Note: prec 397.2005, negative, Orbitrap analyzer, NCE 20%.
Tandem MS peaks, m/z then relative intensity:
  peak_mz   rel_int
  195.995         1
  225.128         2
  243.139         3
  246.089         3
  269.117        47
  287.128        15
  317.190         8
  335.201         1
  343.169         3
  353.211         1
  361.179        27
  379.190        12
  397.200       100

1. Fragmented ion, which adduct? [M-H]-
2. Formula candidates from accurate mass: C12H28ClFN10O2 (+2.1 ppm), C22H29F3O3 (+2.3 ppm), C12H27F5N6O3 (+3.3 ppm), C24H30O5 (-3.9 ppm); 39 CHNOPSFCl formulas within 5 ppm
3. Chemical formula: C24H30O5
4. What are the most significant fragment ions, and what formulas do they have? 379.190 C24H27O4-; 361.179 C24H25O3-; 317.190 C23H25O-; 287.128 C17H19O4-; 269.117 C17H17O3-
5. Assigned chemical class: Lipids and lipid-like molecules > Fatty Acyls > Fatty alcohols
6. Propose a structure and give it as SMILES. CC#CCC(C)C(O)C=CC1C(O)CC2Oc3c(CCCC(=O)O)cccc3C21
7. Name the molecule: beraprost
